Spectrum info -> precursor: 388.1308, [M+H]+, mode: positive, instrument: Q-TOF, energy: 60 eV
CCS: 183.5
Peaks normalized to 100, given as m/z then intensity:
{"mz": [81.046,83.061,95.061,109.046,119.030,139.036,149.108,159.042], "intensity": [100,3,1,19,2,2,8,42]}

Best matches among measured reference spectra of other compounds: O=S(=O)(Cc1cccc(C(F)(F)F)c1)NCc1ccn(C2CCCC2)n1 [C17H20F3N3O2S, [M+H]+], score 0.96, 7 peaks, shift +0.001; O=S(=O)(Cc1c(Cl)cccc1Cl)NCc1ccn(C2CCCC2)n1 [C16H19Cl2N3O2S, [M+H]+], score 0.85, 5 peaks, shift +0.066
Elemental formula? C17H20F3N3O2S
Major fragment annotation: 159.042 C8H6F3+
Identity: N-[(1-cyclopentyl-1H-pyrazol-3-yl)methyl]-1-[2-(trifluoromethyl)phenyl]methanesulfonamide
Give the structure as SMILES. c1ccc(CS(=O)(=O)NCc2ccn(C3CCCC3)n2)c(C(F)(F)F)c1
